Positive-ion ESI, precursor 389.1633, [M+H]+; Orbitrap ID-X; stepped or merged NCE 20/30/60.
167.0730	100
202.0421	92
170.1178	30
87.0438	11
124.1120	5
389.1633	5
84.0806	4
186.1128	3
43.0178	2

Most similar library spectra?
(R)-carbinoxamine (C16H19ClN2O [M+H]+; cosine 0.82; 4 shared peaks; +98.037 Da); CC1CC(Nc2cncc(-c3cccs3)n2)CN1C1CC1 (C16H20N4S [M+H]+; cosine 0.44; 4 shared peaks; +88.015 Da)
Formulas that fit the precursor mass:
C21H25ClN2O3 (+1.7 ppm), C17H26F2N4S2 (-1.7 ppm), C11H26ClFN8O2S (-3.0 ppm), C12H29N4O6PS (+3.8 ppm), C15H27ClF2N2O5 (-4.2 ppm); 55 CHNOPSFCl formulas within 5 ppm
Formula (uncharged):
C21H25ClN2O3
Which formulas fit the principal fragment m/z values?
202.0421 C12H9ClN+, 170.1178 C9H16NO2+, 167.0730 C12H9N+, 124.1120 C8H14N+, 87.0438 C4H7O2+, 84.0806 C5H10N+
Is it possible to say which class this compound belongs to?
Benzylethers
What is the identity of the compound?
Bepotastine
Enter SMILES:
O=C(O)CCCN1CCC(OC(c2ccc(Cl)cc2)c2ccccn2)CC1
